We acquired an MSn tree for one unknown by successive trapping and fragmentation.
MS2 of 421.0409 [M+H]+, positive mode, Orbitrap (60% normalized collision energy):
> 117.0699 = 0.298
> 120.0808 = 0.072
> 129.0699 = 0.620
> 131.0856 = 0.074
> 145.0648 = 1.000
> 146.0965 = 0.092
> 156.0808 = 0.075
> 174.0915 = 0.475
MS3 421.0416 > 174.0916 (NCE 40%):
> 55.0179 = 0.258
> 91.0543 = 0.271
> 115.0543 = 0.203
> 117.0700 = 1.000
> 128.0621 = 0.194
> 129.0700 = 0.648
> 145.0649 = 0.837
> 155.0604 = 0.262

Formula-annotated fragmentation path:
C18H18IN2O2+ -(C7H6INO)-> C11H12NO+
Question: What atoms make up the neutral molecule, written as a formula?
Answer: C18H17IN2O2
Question: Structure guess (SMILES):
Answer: O=C(CN1CC(c2ccccc2)CC1=O)Nc1ccccc1I
